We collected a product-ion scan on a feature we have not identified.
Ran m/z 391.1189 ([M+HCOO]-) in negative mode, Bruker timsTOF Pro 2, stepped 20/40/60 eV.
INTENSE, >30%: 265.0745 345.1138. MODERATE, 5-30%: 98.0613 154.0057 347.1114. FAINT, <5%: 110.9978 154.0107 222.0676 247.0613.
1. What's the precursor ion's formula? C18H20ClN4O4-
2. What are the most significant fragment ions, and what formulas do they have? 345.1138 C17H18ClN4O2-; 265.0745 C13H14ClN2O2-; 154.0057 C7H5ClNO-
3. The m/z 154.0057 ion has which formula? C7H5ClNO-
4. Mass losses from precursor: CH2O2 (formic acid from the adduct) to 345.1138
5. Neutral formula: C17H19ClN4O2
6. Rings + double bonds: 10
7. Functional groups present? amide; benzene ring; piperidine; imidazole; aryl chloride
8. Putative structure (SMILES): O=C(NCc1ncc[nH]1)C1CCCN(C(=O)c2ccc(Cl)cc2)C1
